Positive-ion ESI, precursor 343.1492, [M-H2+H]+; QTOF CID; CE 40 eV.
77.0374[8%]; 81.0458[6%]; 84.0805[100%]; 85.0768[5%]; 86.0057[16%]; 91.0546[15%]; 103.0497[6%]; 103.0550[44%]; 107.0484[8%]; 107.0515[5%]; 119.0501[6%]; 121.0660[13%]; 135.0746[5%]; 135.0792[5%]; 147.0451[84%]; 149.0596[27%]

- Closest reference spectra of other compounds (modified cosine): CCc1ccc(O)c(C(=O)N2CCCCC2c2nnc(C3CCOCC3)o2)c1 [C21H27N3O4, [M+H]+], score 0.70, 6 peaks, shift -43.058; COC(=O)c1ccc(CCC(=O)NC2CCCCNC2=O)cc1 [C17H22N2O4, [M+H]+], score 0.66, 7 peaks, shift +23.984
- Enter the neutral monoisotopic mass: 344.1558
- State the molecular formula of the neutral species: C19H24N2O2S
- Formula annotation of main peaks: 149.0596 C9H9O2+, 147.0451 C9H7O2+, 103.0550 C8H7+, 86.0057 C3H4NS+, 84.0805 C5H10N+
- Which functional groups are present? amide; benzene ring; piperidine; thiazole
- Output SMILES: CCOc1ccccc1CCC(=O)N1CCCCC1c1nccs1
